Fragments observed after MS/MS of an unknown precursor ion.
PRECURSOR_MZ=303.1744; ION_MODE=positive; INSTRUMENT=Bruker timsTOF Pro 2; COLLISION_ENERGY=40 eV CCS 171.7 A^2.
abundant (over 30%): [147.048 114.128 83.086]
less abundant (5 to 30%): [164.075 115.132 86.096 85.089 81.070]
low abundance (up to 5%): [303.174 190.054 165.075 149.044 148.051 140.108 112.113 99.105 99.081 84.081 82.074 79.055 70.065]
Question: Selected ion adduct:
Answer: [M+H]+
Question: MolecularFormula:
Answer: C14H26N2O3S
Question: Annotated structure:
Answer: CC(N(C)C(=O)NCC1CCS(=O)(=O)CC1)C1(C)CC1
